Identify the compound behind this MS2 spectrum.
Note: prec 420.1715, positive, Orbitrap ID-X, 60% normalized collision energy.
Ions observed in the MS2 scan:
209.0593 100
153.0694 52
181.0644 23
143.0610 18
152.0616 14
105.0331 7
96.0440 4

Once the [M+H]+ adduct is accounted for, M = 420.1715 - 1.0073 = 419.1642 Da.
Entry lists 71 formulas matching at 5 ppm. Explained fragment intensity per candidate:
C14H20F3N9O3 +0.2 ppm, 100%
C24H22FN3O3 -0.7 ppm, 100%
C27H21N3O2 +2.0 ppm, 100%
Same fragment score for C24H22FN3O3 and C27H21N3O2; reported formula C24H22FN3O3 (error -0.7 ppm, RDBE 15).
Fragment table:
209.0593 C14H9O2+, loss of C10H14FN3O
181.0644 C13H9O+, loss of C11H14FN3O2
153.0694 C12H9+, loss of C12H14FN3O3
152.0616 C7H7FN3+, loss of C17H16O3
143.0610 C6H8FN2O+, loss of C18H15NO2
105.0331 C7H5O+, loss of C17H18FN3O2; benzoyl
96.0440 C5H6NO+, loss of C19H17FN2O2
Pieces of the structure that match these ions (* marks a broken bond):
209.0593 *C(=O)c1ccccc1C(=O)c1ccccc1
181.0644 *c1ccccc1C(=O)c1ccccc1
143.0610 *Oc1ncnc(CC)c1F
105.0331 *C(=O)c1ccccc1
These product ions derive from n1cnc(OC2CCN(C(=O)c3ccccc3C(=O)c3ccccc3)C2)c(F)c1CC, molecular formula C24H22FN3O3.
